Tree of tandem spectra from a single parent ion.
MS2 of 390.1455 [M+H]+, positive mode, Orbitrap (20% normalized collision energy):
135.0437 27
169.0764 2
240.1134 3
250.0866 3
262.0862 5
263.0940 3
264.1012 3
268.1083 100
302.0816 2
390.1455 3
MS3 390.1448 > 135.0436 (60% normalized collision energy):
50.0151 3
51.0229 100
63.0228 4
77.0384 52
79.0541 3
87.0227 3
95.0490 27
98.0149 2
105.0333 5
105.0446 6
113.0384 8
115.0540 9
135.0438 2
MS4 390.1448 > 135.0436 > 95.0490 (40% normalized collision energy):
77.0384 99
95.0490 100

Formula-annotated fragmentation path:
C22H20N3O4+ -(C14H13N3O2)-> C8H7O2+ -(C2O)-> C6H7O+
formula: C22H19N3O4
class: Organoheterocyclic compounds > Indoles and derivatives > Pyridoindoles
smiles: CN1CC(=O)N2C(Cc3c([nH]c4ccccc34)C2c2ccc3c(c2)OCO3)C1=O
name: Tadalafil
